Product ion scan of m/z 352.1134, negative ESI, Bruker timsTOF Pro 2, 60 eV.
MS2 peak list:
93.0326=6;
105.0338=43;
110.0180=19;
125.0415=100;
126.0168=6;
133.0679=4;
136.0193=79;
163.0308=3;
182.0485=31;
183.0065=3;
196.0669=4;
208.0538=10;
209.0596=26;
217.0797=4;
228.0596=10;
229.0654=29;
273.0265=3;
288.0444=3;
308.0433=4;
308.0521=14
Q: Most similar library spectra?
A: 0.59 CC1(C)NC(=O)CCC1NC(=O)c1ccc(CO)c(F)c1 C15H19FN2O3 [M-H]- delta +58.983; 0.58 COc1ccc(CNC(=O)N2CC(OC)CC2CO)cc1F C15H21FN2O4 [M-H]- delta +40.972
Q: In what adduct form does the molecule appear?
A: [M-H]-
Q: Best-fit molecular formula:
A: C16H20FN3O3S
Q: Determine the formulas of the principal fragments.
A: 308.0521 C13H11FN3O3S-, 125.0415 C7H6FO-, 105.0338 C7H5O-
Q: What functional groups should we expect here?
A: methoxy, sulfonamide, benzene ring, pyridine, aryl fluoride
Q: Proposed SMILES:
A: CCN(CC)c1ccc(NS(=O)(=O)c2ccc(OC)cc2F)cn1
